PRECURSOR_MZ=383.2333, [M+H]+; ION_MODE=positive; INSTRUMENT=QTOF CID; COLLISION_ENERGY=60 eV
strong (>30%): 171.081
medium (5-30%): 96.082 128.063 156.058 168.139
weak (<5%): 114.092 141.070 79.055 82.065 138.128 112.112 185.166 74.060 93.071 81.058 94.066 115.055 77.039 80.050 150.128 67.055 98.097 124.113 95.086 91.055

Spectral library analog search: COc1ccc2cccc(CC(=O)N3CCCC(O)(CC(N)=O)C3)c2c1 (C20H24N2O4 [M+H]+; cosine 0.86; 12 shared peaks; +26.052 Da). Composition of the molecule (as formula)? C23H30N2O3. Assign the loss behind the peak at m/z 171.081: C11H20N2O2. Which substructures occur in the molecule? amide; methoxy; primary amine; benzene ring; piperidine. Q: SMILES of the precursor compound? COc1ccc2cccc(CC(=O)N3CCC(C4CC(N)CCO4)CC3)c2c1.
